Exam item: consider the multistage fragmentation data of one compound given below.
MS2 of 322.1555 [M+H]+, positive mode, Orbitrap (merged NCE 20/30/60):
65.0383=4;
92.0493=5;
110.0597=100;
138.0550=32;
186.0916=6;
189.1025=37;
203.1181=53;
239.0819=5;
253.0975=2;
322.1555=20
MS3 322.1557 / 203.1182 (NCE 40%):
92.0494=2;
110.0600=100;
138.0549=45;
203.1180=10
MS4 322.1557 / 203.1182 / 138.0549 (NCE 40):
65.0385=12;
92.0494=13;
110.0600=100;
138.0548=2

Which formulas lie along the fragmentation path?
C19H20N3O2+, minus C7H5NO gives C12H15N2O+
Formula	C19H19N3O2
Smiles	Cc1ccc(C(=O)N2CCCCC2c2nc3ccccc3o2)nc1
